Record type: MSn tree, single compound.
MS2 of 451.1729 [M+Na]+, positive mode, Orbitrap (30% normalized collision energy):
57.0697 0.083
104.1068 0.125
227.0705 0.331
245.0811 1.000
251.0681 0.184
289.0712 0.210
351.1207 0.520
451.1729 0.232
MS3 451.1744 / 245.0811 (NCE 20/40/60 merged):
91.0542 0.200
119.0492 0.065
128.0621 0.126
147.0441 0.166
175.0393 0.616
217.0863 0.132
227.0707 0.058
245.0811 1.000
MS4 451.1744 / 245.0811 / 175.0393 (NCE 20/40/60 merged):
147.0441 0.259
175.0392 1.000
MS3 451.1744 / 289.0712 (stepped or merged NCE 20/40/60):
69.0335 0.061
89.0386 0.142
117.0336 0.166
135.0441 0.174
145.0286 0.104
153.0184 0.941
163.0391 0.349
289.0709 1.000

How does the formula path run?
C24H28NaO7+, minus C10H15NaO3 gives C14H13O4+, minus C4H6O gives C10H7O3+
C24H28NaO7+, minus C9H15NaO gives C15H13O6+
Chemical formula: C24H28O7. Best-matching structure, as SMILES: CC(C)=CC(=O)OC1c2c(ccc3ccc(=O)oc23)OC(C)(C)C1OC(=O)CC(C)C. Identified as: [8,8-dimethyl-10-(3-methylbut-2-enoyloxy)-2-oxo-9,10-dihydropyrano[2,3-f]chromen-9-yl] 3-methylbutanoate. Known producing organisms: Glehnia littoralis.
